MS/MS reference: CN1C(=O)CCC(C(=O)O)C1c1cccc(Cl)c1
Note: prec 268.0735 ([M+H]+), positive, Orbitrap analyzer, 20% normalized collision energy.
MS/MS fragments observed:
strong (>30%): 219.0206 268.0730
medium (5-30%): 250.0626 191.0256 224.0834 177.0102
